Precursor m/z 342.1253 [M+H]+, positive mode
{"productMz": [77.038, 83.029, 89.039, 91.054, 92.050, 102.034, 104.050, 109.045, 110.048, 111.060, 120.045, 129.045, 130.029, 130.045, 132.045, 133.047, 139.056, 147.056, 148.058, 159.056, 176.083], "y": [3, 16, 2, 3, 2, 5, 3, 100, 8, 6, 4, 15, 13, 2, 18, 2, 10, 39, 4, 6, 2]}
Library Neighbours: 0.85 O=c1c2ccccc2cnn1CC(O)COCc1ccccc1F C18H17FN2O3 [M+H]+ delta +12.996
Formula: C18H16FN3O3
Smiles: c12ccccc1c(=O)[nH]c(CNC(=O)Cc1cc(F)ccc1OC)n2
Instrument: Bruker timsTOF Pro 2
Collision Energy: 60 eV
Ccs: 178.7
